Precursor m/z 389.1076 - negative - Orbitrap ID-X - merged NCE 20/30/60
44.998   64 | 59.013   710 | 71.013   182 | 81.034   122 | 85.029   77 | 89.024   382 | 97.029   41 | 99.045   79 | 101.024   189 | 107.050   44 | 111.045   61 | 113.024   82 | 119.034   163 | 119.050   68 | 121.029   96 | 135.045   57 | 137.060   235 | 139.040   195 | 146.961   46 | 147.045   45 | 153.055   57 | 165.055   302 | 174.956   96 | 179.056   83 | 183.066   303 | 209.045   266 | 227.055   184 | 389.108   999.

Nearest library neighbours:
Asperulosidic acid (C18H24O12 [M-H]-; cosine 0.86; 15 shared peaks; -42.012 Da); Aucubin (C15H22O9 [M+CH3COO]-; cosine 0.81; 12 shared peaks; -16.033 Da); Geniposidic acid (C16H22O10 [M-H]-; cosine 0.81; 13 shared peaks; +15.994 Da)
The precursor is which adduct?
[M-H]-
What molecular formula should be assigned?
C16H22O11
Anything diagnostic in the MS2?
59.013 = acetate or sugar cross-ring ion
Chemical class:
Terpene glycosides
NP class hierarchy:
Terpenoids / Monoterpenoids
Compound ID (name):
Deacetylasperulosidic acid
Q: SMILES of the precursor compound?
O=C(O)C1=COC(OC2OC(CO)C(O)C(O)C2O)C2C(CO)=CC(O)C12
Known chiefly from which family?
Rubiaceae
